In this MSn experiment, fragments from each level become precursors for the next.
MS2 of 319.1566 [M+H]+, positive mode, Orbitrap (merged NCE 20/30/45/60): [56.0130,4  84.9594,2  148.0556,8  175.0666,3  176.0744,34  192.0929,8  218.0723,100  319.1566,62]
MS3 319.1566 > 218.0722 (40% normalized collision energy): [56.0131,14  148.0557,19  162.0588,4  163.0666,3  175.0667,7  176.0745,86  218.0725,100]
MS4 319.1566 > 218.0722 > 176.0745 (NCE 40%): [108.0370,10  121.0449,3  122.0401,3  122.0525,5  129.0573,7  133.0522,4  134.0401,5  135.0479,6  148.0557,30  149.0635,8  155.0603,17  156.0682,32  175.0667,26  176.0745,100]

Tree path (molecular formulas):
C16H20FN4O2+ -(C5H11NO)-> C11H9FN3O+ -(CNO)-> C10H9FN2+
Neutral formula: C16H19FN4O2
Proposed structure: CC1(NC(=O)NCc2ccc(-n3ccnc3)c(F)c2)CCOC1
